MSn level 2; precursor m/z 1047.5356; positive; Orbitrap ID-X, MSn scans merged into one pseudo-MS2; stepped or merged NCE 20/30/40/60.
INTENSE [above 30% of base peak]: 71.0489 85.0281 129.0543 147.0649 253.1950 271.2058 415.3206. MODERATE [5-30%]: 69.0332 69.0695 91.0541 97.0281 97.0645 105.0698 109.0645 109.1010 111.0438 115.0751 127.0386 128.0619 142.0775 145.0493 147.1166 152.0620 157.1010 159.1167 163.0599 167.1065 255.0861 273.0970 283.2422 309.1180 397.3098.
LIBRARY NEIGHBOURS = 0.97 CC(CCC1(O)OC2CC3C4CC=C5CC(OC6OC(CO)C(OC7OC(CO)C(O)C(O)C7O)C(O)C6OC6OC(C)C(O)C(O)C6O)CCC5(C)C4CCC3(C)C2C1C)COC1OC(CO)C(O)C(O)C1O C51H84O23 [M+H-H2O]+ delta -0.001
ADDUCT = [M+H-H2O]+
FORMULA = C51H84O23
FRAGMENTS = 147.0649 C6H11O4+; 145.0493 C6H9O4+; 129.0543 C6H9O3+; 85.0281 C4H5O2+; 71.0489 C4H7O+
DIAGNOSTIC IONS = 69.0695 = prenyl cation
RDBE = 10
CLASS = Lipids and lipid-like molecules / Steroids and steroid derivatives
GROUPS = alcohol, glycoside, steroid-type tetracycle
SMILES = CC(CCC1(O)OC2CC3C4CC=C5CC(OC6OC(CO)C(O)C(OC7OC(CO)C(O)C(O)C7O)C6OC6OC(C)C(O)C(O)C6O)CCC5(C)C4CCC3(C)C2C1C)COC1OC(CO)C(O)C(O)C1O
NAME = Protogracillin
MAIN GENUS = Dioscorea
